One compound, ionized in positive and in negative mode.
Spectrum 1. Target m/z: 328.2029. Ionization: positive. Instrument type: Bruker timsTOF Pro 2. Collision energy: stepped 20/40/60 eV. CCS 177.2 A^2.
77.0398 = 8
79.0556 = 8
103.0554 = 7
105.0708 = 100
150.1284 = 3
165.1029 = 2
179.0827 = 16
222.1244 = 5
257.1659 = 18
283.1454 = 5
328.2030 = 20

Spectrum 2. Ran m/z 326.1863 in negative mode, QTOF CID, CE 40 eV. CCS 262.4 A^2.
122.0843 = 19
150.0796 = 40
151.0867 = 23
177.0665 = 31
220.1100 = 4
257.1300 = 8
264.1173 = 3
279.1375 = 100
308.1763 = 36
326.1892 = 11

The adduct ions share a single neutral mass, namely 327.1956 from 328.2029 as [M+H]+; 327.1936 from 326.1863 as [M-H]-.
What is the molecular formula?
C19H25N3O2
Which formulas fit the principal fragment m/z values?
from the [M+H]+ precursor, 179.0827 C9H11N2O2+, 105.0708 C8H9+, 103.0554 C8H7+, 79.0556 C6H7+, 77.0398 C6H5+
Structure, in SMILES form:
CCN(Cc1cccc(C)c1)C(=O)c1c(C)nc(C(C)C)[nH]c1=O
Compound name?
N-ethyl-4-methyl-N-[(3-methylphenyl)methyl]-6-oxo-2-(propan-2-yl)-1,6-dihydropyrimidine-5-carboxamide
